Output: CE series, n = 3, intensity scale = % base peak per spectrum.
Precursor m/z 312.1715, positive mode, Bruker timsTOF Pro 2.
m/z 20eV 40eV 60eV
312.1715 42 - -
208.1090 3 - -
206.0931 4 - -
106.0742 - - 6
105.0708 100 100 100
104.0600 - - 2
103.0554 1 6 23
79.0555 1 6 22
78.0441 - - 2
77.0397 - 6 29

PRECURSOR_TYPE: [M+H]+. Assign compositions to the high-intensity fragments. 105.0708 C8H9+, 103.0554 C8H7+, 79.0555 C6H7+, 77.0397 C6H5+. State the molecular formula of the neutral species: C18H21N3O2. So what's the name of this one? 4-{4-[(2-methylphenyl)methyl]piperazine-1-carbonyl}-1,2-dihydropyridin-2-one. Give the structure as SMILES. Cc1ccccc1CN1CCN(C(=O)c2cc[nH]c(=O)c2)CC1.
